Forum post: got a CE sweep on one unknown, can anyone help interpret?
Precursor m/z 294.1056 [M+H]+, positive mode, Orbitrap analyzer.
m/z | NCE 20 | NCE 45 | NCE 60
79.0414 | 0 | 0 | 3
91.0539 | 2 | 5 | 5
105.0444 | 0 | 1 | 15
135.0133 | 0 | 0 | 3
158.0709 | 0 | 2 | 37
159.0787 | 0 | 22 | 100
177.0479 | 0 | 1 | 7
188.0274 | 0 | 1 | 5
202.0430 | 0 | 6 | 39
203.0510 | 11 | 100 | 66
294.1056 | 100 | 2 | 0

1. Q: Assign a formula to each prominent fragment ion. 203.0510 C10H9N3S+; 202.0430 C10H8N3S+; 158.0709 C9H8N3+
2. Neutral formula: C17H15N3S
3. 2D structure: Cc1cc(SCc2ccccc2)nc(-c2cccnc2)n1
